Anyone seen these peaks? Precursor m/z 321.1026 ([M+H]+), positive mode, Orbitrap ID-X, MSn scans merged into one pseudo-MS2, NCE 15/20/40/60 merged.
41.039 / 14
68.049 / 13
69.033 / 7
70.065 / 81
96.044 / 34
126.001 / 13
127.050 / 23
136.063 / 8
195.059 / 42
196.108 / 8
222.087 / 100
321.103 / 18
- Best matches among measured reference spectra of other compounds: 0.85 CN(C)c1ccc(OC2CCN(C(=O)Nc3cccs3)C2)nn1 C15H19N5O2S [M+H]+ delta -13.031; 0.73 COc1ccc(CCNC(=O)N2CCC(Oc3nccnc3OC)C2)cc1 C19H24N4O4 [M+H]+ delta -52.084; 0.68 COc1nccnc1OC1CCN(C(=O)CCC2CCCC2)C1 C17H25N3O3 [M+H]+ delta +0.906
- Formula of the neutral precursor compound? C14H16N4O3S
- Which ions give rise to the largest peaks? 222.087 C10H12N3O3+; 195.059 C9H11N2OS+; 127.050 C5H7N2O2+; 126.001 C5H4NOS+; 96.044 C5H6NO+; 70.065 C4H8N+; 68.049 C4H6N+; 41.039 C3H5+
- Substructure-indicative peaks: 70.065 = pyrrolinium (proline/pyrrolidine immonium)
- SMILES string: COc1nccnc1OC1CCN(C(=O)Nc2cccs2)C1
